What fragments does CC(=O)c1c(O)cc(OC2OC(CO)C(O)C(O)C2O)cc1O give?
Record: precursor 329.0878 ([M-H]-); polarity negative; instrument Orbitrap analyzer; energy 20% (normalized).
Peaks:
abundant (above 30% of base peak): m/z 167.0343 [C8H7O4-], 191.0341 [C10H7O4-]
less abundant (5-30%): m/z 209.0446 [C10H9O5-], 329.0856 [C14H17O9-]
low abundance (below 5%): m/z 221.0443 [C11H9O5-]
